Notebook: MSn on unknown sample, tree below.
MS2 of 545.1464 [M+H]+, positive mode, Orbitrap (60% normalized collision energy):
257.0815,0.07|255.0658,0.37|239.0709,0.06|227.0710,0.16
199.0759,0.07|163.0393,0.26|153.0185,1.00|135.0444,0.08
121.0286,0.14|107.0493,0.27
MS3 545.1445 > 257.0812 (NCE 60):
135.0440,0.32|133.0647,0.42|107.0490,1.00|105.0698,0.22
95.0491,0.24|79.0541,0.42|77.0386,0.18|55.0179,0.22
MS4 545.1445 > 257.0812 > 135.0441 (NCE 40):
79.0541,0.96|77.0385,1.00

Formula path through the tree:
C30H25O10+ -(C15H12O6)-> C15H13O4+ -(C7H6O2)-> C8H7O2+
{"formula": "C30H24O10", "smiles": "O=C1c2c(O)cc(O)cc2OC(c2ccc(O)cc2)C1c1c(O)cc(O)c2c1OC(c1ccc(O)cc1)C(O)C2"}
